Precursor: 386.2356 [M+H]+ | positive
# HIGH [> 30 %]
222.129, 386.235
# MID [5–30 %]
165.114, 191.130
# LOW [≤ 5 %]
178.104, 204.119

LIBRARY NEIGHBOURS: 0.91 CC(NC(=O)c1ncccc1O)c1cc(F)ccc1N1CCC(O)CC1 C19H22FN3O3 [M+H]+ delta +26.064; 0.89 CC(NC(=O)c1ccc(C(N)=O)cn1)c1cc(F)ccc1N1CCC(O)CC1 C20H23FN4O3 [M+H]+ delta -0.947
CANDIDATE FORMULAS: C21H28FN5O (+1.4 ppm), C14H36N5O3PS (+1.8 ppm), C18H32FN5OS (-7.4 ppm), C15H35N3O6S (+9.5 ppm); 41 CHNOPSFCl formulas within 10 ppm
FORMULA: C21H28FN5O
NAME: 1-{2-[1-({6-[(cyclopropylmethyl)amino]pyrimidin-4-yl}amino)ethyl]-4-fluorophenyl}piperidin-4-ol
SMILES: CC(Nc1cc(NCC2CC2)ncn1)c1cc(F)ccc1N1CCC(O)CC1
INSTRUMENT: Bruker timsTOF Pro 2
COLLISION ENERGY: 20 eV
CCS: 198.4
